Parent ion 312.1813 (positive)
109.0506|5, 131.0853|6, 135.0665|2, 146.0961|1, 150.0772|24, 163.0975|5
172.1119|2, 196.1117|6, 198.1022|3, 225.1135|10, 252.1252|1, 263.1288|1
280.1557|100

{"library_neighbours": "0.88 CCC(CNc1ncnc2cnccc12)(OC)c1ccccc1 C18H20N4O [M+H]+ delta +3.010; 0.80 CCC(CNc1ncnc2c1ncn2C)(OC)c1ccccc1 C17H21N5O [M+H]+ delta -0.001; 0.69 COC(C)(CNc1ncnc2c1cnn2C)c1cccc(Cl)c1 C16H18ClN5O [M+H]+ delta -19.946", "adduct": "[M+H]+", "formula": "C17H21N5O", "fragments": "280.1557 C16H18N5+, 150.0772 C6H8N5+, 131.0853 C10H11+", "groups": "methoxy; benzene ring; pyrimidine", "smiles": "c1(NCC(CC)(OC)c2ccccc2)cc(C)nc2ncnn12", "instrument": "Orbitrap ID-X", "collision_energy": "NCE 30%"}
